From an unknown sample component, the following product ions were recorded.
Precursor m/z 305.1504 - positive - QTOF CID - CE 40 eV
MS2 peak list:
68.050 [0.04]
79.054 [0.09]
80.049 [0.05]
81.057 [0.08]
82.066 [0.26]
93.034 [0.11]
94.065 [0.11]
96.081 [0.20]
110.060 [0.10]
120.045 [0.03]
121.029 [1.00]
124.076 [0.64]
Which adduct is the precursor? [M+H]+. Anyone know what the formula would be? C16H20N2O4. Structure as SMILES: CC(C)c1cnc(COc2ccc(C(=O)NCCO)cc2)o1.
